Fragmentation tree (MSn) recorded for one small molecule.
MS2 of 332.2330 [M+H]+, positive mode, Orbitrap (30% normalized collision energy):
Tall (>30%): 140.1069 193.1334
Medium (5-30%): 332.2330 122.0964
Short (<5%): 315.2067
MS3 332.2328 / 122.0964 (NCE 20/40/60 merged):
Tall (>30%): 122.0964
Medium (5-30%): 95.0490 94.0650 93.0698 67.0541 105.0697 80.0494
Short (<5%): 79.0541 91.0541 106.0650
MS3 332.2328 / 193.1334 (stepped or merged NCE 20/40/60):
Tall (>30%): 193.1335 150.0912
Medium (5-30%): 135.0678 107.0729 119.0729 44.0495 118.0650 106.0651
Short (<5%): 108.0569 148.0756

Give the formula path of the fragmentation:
C19H30N3O2+, minus C11H18N2O2 gives C8H12N+
C19H30N3O2+, minus C8H13NO gives C11H17N2O+
- Identify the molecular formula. C19H29N3O2
- Tentative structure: COc1cccc(N2CCN(C(=O)CCC3CCNCC3)CC2)c1
